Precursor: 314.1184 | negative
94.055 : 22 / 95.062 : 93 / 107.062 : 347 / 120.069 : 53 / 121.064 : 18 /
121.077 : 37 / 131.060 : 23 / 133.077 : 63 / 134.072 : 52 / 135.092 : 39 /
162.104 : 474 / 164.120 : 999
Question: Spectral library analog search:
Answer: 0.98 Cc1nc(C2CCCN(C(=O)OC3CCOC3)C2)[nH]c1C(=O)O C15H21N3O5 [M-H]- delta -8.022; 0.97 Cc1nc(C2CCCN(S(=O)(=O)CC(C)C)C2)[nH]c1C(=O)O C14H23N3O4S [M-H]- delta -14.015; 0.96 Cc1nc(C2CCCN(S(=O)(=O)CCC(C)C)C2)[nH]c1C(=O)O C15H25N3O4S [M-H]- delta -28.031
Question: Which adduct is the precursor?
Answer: [M-H]-
Question: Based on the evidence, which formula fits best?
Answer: C13H21N3O4S
Question: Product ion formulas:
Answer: 164.120 C9H14N3-; 162.104 C9H12N3-; 107.062 C6H7N2-
Question: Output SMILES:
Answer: CCCS(=O)(=O)N1CCCC(c2nc(C(=O)O)c(C)[nH]2)C1
Question: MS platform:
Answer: Bruker timsTOF Pro 2
Question: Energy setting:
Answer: 60 eV
Question: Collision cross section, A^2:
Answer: 167.0
